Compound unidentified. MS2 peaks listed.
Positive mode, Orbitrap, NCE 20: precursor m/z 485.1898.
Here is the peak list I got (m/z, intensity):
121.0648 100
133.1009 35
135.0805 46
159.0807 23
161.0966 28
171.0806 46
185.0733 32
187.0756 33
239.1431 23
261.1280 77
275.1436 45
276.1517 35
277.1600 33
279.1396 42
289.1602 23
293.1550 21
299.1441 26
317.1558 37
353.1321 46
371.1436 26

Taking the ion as [M+H]+, the neutral mass is 485.1898 - 1.0073 = 484.1825 Da.
formula_candidates=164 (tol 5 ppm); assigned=C25H31ClF2O5; error=-0.6 ppm; rdbe=9
Top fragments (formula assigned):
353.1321 C16H24ClF2O4+, loss of C9H8O
317.1558 C16H23F2O4+, loss of C9H9ClO
279.1396 C16H20FO3+, loss of C9H12ClFO2
276.1517 C17H21FO2+, loss of C8H11ClFO3
275.1436 C17H20FO2+, loss of C8H12ClFO3
261.1280 C16H18FO2+, loss of C9H14ClFO3
135.0805 C9H11O+, loss of C16H21ClF2O4
133.1009 C10H13+, loss of C15H19ClF2O5
121.0648 C8H9O+, loss of C17H23ClF2O4
What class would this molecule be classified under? Lipids and lipid-like molecules > Steroids and steroid derivatives > Pregnane steroids
Answer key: Halobetasol propionate (C25H31ClF2O5); SMILES CCC(=O)OC1(C(=O)CCl)C(C)CC2C3CC(F)C4=CC(=O)C=CC4(C)C3(F)C(O)CC21C
